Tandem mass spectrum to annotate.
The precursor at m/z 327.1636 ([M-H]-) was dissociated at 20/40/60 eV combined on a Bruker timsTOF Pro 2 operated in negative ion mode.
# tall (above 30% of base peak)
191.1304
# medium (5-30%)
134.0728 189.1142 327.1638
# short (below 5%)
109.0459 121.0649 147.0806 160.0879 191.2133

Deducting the [M-H]- adduct from the precursor gives 327.1636 + 1.0073 = 328.1709 Da.
Formula: C18H21FN4O, +2.9 ppm, RDBE 10 (one of 38 candidates at 10 ppm).
The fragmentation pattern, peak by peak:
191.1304 C10H15N4-, loss of C8H5FO
189.1142 C10H13N4-, loss of C8H7FO
134.0728 C7H8N3-, loss of C11H12FNO
Cleavage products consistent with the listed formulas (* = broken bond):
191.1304 *N1CCC(c2n[nH]c(C3CC3)n2)CC1
189.1142 *N1CCC(c2n[nH]c(C3CC3)n2)CC1
The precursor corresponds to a C18H21FN4O species with structure O=C(Cc1ccccc1F)N1CCC(c2n[nH]c(C3CC3)n2)CC1.
